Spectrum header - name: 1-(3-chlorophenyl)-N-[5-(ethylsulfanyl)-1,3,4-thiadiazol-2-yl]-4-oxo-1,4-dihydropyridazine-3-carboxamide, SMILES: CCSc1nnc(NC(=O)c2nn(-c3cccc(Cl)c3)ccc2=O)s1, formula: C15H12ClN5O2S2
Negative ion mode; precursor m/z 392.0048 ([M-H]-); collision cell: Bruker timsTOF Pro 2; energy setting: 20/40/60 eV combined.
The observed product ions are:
s >30%: m/z 178.007
m 5-30%: m/z 142.030	205.018 [C10H6ClN2O-]	392.004 [C15H11ClN5O2S2-]
w <5%: m/z 212.991	273.018
CCS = 200.6
